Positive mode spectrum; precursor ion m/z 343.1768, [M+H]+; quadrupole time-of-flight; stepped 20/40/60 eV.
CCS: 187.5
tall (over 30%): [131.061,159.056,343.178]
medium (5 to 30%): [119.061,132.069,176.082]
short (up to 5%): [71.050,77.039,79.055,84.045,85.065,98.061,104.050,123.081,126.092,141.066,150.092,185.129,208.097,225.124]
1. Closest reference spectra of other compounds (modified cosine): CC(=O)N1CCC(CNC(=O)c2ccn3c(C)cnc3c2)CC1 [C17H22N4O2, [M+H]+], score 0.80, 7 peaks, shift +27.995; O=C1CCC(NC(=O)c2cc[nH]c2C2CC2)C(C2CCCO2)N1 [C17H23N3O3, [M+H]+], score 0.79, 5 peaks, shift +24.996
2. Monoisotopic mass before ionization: 342.1692
3. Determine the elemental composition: C18H22N4O3
4. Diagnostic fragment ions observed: 77.039 = phenyl
5. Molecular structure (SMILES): O=C(Cn1cnc2ccccc21)NC1CCC(=O)NC1C1CCCO1
